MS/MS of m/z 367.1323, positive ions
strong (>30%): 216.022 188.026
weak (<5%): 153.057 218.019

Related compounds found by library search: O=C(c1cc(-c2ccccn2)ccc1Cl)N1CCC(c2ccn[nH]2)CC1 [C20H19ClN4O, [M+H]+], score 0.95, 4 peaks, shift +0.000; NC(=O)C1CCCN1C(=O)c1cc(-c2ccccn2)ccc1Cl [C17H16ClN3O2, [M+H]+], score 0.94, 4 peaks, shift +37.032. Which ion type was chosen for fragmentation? [M+H]+. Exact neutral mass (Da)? 366.1247. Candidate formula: C20H19ClN4O. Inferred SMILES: O=C(c1cc(-c2ccccn2)ccc1Cl)N1CCCC(c2ccn[nH]2)C1. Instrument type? Bruker timsTOF Pro 2. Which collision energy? 40 eV. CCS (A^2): 181.7.
